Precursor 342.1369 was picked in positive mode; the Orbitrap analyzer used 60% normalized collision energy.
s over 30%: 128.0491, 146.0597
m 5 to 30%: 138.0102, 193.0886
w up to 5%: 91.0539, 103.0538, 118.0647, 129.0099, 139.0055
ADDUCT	[M+H]+
NEUTRAL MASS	341.1295
PRECURSOR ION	C19H21ClN3O+
FRAGMENTS	193.0886 C14H11N+; 146.0597 C9H8NO+; 138.0102 C7H5ClN+; 128.0491 C9H6N+
DIAGNOSTIC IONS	91.0539 = benzyl/tropylium
FORMULA	C19H20ClN3O
RDBE	11
GROUPS	urea, benzene ring, aryl chloride
SMILES	CC(C)NC(=O)N1CC(c2ccccc2)C(c2ccc(Cl)cc2)=N1
